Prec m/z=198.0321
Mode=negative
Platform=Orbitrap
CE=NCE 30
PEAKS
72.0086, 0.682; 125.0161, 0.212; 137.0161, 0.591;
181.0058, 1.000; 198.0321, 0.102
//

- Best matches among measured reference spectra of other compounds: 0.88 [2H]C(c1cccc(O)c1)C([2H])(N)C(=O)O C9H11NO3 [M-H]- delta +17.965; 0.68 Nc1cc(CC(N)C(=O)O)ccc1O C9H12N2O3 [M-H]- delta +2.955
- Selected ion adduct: [M-H]-
- Neutral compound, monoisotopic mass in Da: 199.0400
- Candidate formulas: C4H11Cl2N5 (+1.1 ppm), C8H10NO3P (-2.3 ppm), C9H10ClNO2 (-3.2 ppm); 5 CHNOPSFCl formulas within 5 ppm
- Formula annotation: C9H10ClNO2
- RDB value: 5
- Proposed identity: Fenclonine
- Tentative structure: C(=O)(O)C(N)Cc1ccc(Cl)cc1
